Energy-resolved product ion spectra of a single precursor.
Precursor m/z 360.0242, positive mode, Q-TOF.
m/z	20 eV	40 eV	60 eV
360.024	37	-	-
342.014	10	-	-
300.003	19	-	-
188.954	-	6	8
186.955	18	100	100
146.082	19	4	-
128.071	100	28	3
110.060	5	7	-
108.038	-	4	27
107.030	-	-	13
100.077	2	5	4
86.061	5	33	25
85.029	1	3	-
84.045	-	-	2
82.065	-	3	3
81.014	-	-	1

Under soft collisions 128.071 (C6H10NO2+) leads; under hard collisions 186.955 (C7H5BrF+) leads.
Question: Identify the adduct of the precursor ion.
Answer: [M+H]+
Question: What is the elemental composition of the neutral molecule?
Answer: C14H15BrFNO4
Question: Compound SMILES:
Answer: c1(Br)cc(CC(=O)N2CCOC(CC(=O)O)C2)ccc1F
Question: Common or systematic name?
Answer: 2-{4-[2-(3-bromo-4-fluorophenyl)acetyl]morpholin-2-yl}acetic acid
